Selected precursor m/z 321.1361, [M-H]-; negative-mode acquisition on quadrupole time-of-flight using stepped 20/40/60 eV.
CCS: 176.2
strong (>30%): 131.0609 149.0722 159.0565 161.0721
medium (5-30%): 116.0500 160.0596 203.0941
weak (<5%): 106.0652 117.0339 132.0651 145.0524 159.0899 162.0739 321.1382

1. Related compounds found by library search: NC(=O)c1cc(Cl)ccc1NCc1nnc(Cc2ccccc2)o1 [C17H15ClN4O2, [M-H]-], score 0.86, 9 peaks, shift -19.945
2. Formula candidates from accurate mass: C18H18N4O2 (+1.2 ppm), C17H22O6 (+5.4 ppm), C15H22N4O2S (-9.2 ppm); 39 CHNOPSFCl formulas within 10 ppm
3. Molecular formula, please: C18H18N4O2
4. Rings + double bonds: 12
5. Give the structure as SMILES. Cc1cccc(NCc2nnc(Cc3ccccc3)o2)c1C(N)=O
